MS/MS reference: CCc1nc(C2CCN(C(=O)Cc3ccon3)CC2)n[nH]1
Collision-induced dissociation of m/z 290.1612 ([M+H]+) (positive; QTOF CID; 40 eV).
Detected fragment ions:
LARGE (over 30%) | 181.146,179.130,164.119
MEDIUM (5 to 30%) | 110.024,138.103,124.088,82.029,82.065,152.119,98.072,136.087
